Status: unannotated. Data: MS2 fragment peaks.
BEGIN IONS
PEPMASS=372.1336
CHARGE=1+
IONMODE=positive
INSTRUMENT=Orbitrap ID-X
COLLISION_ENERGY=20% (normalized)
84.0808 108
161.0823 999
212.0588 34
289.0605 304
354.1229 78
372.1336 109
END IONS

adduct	[M+H]+
formula	C17H18ClN7O
class	Carboxylic acids and derivatives / Carboxylic acid derivatives
smiles	O=C(Nc1cn[nH]c1-c1ccccn1)c1nn(C2CCNCC2)cc1Cl
